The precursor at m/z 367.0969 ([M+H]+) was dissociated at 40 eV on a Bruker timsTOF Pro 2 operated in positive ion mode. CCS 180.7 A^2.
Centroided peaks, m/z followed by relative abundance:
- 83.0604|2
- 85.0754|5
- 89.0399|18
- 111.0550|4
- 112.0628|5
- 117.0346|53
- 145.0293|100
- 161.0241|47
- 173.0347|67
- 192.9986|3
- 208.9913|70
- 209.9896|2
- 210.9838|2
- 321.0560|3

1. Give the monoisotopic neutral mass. 366.0886
2. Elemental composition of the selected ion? C16H19N2O6S+
3. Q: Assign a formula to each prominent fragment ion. 208.9913 C9H5O4S+; 145.0293 C9H5O2+; 117.0346 C8H5O+
4. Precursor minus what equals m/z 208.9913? C7H14N2O2
5. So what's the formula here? C16H18N2O6S
6. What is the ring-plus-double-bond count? 9
7. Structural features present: sulfonamide; carbamate; benzene ring; piperazine
8. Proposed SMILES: CCOC(=O)N1CCN(S(=O)(=O)c2ccc3oc(=O)ccc3c2)CC1
